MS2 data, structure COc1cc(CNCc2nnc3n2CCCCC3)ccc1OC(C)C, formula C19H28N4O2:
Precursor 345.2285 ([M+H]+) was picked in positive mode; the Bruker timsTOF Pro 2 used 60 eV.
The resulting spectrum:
(137.0603,100) <C8H9O2+>
(122.0366,55)
(94.0414,35) <C4H4N3+>
(138.1030,28) <C7H12N3+>
(96.0558,17) <C4H6N3+>
(83.0479,10)
(77.0385,3) <C6H5+>
(91.0546,2) <C7H7+>
(66.0459,2)
CCS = 178.8
